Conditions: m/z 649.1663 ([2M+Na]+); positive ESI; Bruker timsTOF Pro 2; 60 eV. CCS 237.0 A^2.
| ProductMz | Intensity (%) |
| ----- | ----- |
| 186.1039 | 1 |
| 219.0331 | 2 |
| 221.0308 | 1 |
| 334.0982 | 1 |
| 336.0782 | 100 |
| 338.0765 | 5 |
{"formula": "C15H17ClFNO3", "precursor_ion": "C30H34Cl2F2N2NaO6+", "groups": "carboxylic acid; amide; benzene ring; piperidine; aryl fluoride; aryl chloride", "name": "3-[1-(5-chloro-2-fluorobenzoyl)piperidin-3-yl]propanoic acid", "smiles": "O=C(O)CCC1CCCN(C(=O)c2cc(Cl)ccc2F)C1"}
